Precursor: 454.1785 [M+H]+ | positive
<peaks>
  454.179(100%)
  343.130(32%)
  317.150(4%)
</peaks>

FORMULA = C25H20FN7O
PRECURSOR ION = C25H21FN7O+
FRAGMENTS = 343.130 C19H15N6O+; 317.150 C18H17N6+
GROUPS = aniline nitrogen, urea, benzene ring, pyrazole, pyrimidine, aryl fluoride
SMILES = Cn1cc(-c2ccc3c(Nc4cccc(NC(=O)Nc5cccc(F)c5)c4)ncnc3c2)cn1
NAME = SP-96
INSTRUMENT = Orbitrap ID-X
COLLISION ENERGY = NCE 20
